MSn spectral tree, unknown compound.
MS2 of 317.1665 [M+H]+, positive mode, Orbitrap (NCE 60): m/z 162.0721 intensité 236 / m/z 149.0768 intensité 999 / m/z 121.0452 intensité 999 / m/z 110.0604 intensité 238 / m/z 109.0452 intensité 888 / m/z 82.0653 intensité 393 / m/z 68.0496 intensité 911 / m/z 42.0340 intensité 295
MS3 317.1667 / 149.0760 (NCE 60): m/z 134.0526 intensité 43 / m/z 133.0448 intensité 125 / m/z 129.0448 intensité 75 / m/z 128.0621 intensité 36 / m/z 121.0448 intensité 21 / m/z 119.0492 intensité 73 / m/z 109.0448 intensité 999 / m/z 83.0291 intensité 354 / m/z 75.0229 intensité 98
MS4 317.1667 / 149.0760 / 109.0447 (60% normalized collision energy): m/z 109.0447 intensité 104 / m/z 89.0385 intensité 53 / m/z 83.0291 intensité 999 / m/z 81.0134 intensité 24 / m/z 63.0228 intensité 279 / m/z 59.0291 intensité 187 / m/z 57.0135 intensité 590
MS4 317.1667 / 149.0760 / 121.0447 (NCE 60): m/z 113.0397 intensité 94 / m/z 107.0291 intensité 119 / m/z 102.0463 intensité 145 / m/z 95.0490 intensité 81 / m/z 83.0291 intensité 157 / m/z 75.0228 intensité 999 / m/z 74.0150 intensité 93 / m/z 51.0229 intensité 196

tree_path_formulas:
C18H22FN2O2+, minus C8H12N2O2 gives C10H10F+, minus C3H4 gives C7H6F+
C18H22FN2O2+, minus C8H12N2O2 gives C10H10F+, minus C2H4 gives C8H6F+
Formula: C18H21FN2O2
Smiles: Cc1noc(C)c1CN(C)C(=O)C1(c2cccc(F)c2)CCC1
